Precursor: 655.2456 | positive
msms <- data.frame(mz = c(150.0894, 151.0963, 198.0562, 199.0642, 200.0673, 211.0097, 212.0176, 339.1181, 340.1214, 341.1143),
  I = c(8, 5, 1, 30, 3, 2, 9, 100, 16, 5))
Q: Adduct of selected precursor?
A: [2M+Na]+
Q: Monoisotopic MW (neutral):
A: 316.1279
Q: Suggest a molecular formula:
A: C14H24N2O2S2
Q: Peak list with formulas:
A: 212.0176 C7H11NNaOS2+; 150.0894 C7H13NNaO+
Q: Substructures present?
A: amide; thiazole
Q: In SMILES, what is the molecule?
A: CC(C)CNC(=O)C(C)S(=O)Cc1csc(C(C)C)n1
Q: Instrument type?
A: Bruker timsTOF Pro 2
Q: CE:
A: 40 eV
Q: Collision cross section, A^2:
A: 261.5
